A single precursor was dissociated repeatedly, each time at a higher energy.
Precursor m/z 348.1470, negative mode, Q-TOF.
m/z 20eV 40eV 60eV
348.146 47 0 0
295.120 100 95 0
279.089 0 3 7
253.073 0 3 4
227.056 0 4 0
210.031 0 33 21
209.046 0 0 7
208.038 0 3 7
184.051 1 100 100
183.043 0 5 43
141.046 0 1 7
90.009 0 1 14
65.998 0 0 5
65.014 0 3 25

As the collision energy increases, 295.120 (C16H15N4O2-) gives way to 184.051 (C10H6N3O-) as the dominant ion.
1. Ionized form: [M-H]-
2. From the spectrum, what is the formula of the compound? C19H19N5O2
3. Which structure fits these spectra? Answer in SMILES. c1cccc2c1c(=O)nc1c(C(=O)N(CCC#N)C(C)C3CC3)c[nH]n12
4. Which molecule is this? N-(2-cyanoethyl)-N-(1-cyclopropylethyl)-5-oxo-1H,5H-pyrazolo[1,5-a]quinazoline-3-carboxamide
